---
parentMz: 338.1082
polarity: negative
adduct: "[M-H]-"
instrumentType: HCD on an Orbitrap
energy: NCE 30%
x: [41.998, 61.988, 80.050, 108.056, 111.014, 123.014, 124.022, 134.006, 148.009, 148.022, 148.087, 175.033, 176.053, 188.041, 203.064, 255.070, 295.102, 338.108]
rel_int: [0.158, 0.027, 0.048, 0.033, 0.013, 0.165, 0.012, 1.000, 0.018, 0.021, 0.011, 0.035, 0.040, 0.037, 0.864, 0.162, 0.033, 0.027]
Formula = C17H17N5OS
Fragments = 203.064 C11H11N2S-, 188.041 C10H8N2S-, 175.033 C9H7N2S-, 134.006 C7H4NS-, 108.056 C5H6N3-, 80.050 C5H6N-, 41.998 CNO-
Smiles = c1(C)ncc(NC(=O)N(Cc2nc3ccccc3s2)C2CC2)cn1
